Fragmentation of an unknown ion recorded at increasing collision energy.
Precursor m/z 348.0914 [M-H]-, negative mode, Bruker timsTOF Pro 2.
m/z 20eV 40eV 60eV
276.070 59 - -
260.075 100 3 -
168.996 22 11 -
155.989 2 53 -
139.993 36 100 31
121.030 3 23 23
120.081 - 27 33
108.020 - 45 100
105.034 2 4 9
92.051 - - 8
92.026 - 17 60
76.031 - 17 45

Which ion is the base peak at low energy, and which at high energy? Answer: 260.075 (C14H14NO2S-) and 108.020 (C6H4O2-), respectively.
- Elemental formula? C17H19NO5S
- Annotated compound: 2-ethoxy-5-[ethyl(phenyl)sulfamoyl]benzoic acid
- Putative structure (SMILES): CCOc1ccc(S(=O)(=O)N(CC)c2ccccc2)cc1C(=O)O
